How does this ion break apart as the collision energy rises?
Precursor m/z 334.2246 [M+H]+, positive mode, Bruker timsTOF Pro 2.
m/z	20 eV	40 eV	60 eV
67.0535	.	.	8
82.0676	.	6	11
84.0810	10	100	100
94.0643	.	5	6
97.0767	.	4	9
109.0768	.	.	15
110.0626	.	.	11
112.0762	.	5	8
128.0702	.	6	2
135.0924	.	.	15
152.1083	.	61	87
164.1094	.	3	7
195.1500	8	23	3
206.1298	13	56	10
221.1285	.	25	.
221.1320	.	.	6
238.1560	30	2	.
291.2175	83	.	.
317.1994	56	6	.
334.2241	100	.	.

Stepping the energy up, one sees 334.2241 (C17H28N5O2+) lose its lead to 84.0810 (C5H10N+).
1. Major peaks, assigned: 317.1994 C17H25N4O2+, 291.2175 C16H27N4O+, 238.1560 C12H20N3O2+, 221.1285 C12H17N2O2+, 206.1298 C11H16N3O+, 195.1500 C11H19N2O+, 152.1083 C9H14NO+, 135.0924 C8H11N2+
2. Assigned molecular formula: C17H27N5O2
3. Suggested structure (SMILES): Cc1cc(C)n(CC2CCCN2C(=O)C2CCCN(C(N)=O)C2)n1
4. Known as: 3-{2-[(3,5-dimethyl-1H-pyrazol-1-yl)methyl]pyrrolidine-1-carbonyl}piperidine-1-carboxamide
